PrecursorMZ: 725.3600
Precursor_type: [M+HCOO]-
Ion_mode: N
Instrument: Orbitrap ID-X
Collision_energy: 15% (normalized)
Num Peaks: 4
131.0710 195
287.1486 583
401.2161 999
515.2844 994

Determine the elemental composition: C32H56O15
2D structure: CCC(C)C(OC(C)=O)C(=O)OC(C(=O)OC(C(=O)OC(C(=O)OCC(O)C(O)C(O)C(O)CO)C(C)CC)C(C)CC)C(C)CC
